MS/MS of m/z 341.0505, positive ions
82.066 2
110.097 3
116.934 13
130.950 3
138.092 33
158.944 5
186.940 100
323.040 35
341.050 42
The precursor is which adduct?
[M+H]+
Neutral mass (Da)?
340.0423
Which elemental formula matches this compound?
C14H17BrN2O3
Fragment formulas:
323.040 C14H16BrN2O2+, 186.940 C6H4BrO2+, 158.944 C5H4BrO+, 138.092 C8H12NO+, 130.950 C4H4Br+, 116.934 C3H2Br+, 110.097 C7H12N+
In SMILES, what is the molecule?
c1(C)oc(Br)cc1C(=O)NC1CC2CCCCN2C1=O
Instrument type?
Bruker timsTOF Pro 2
CE:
20/40/60 eV combined
